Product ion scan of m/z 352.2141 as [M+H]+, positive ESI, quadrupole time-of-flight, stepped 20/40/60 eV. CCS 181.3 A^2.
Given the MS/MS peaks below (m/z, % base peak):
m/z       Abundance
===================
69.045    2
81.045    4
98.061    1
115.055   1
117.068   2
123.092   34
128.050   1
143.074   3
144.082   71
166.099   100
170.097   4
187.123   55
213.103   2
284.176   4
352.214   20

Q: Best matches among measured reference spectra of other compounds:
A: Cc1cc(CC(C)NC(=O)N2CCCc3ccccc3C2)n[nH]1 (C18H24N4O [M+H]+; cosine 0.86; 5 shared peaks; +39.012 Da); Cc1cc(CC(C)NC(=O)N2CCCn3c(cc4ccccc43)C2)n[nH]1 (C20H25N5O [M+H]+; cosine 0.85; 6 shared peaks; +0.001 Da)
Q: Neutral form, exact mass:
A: 351.2059
Q: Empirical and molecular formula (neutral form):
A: C20H25N5O
Q: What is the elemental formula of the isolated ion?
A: C20H26N5O+
Q: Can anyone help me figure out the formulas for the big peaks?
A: 187.123 C12H15N2+; 166.099 C8H12N3O+; 144.082 C10H10N+
Q: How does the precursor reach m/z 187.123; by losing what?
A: C8H11N3O
Q: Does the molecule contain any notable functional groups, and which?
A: urea, benzene ring, indole, pyrazole
Q: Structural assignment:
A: n12c(cc3ccccc31)CN(C(=O)NCC(C)Cn1cccn1)CCC2
